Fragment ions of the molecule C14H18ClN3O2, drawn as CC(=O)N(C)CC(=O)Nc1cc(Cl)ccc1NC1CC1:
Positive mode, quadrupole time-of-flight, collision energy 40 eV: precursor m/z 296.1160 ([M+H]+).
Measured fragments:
{"moz": [205.0535,86.0605,114.0555,190.0300,193.0533,183.0687,203.0378,166.0298,207.0699,153.0222,141.0221,165.0225,169.0775,177.0212,164.0284],
 "rel_int": [100,95,61,26,22,16,15,8,8,8,5,5,4,4,4],
 "annotation": ["C11H10ClN2+","C4H8NO+","C5H8NO2+","","C10H10ClN2+","C9H12ClN2+","C11H8ClN2+","","C11H12ClN2+","C7H6ClN2+","C6H6ClN2+","C8H6ClN2+","","C9H6ClN2+",""]}
CCS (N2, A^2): 165.6
